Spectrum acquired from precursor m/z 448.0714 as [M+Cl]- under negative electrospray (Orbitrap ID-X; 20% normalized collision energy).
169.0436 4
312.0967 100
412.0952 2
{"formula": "C18H18F3N3O3S", "precursor_ion": "C18H18ClF3N3O3S-", "fragments": "312.0967 C14H13F3N3O2-", "groups": "amide, thioether, benzene ring, pyrimidine, trifluoromethyl", "smiles": "CC(C)c1cc(=O)n2c(n1)SCC2CC(=O)Nc1ccc(OC(F)(F)F)cc1"}
